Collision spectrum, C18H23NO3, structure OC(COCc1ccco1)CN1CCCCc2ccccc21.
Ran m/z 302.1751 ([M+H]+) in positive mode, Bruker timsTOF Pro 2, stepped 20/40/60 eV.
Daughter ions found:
mz: [160.1131, 81.0346, 302.1760, 220.1342, 221.1414, 118.0661, 132.0818, 130.0662, 144.0816, 145.0891, 131.0743, 284.1655]
y: [1000, 841, 556, 236, 191, 77, 68, 58, 56, 52, 40, 34]
Collision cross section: 169.1
